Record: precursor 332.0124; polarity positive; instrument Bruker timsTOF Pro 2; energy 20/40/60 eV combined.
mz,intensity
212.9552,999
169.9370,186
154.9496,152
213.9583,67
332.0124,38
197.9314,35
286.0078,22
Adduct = [M+H]+
Formula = C12H14BrNO5
Groups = carboxylic acid, amide, methoxy, benzene ring, aryl bromide
Smiles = COc1cc(Br)ccc1C(=O)NCC(OC)C(=O)O
